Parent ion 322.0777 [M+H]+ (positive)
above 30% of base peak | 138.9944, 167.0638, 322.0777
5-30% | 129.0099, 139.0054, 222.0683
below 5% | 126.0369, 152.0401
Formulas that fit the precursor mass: C8H15F4N5S2 (-0.2 ppm), C9H15ClF3N3O4 (+0.3 ppm), C15H16ClN3OS (+0.5 ppm), C10H13F2N5O3S (-0.9 ppm); 34 CHNOPSFCl formulas within 5 ppm. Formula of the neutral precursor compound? C15H16ClN3OS. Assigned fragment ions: 222.0683 C12H13ClNO+; 167.0638 C8H11N2S+; 138.9944 C7H4ClO+; 126.0369 C6H8NS+. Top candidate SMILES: Cc1nnc(C2CCCN(C(=O)c3ccc(Cl)cc3)C2)s1. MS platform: Orbitrap ID-X. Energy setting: NCE 20/30/60 merged.
